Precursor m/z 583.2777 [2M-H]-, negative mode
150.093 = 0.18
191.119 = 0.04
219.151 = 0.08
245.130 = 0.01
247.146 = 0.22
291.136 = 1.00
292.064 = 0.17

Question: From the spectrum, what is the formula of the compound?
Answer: C15H20N2O4
Question: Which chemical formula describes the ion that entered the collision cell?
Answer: C30H39N4O8-
Question: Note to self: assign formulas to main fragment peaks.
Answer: 291.136 C15H19N2O4-, 247.146 C14H19N2O2-, 150.093 C9H12NO-
Question: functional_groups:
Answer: carboxylic acid; amide; pyridine; pyrrolidine
Question: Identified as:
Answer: (2S)-1-[2-hydroxy-6-(2-methylpropyl)pyridine-4-carbonyl]pyrrolidine-2-carboxylic acid
Question: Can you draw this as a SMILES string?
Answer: C1CC(C(=O)O)N(C(=O)c2cc(O)nc(CC(C)C)c2)C1
Question: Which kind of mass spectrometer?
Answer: Bruker timsTOF Pro 2
Question: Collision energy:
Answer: 20/40/60 eV combined
Question: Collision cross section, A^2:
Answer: 228.5
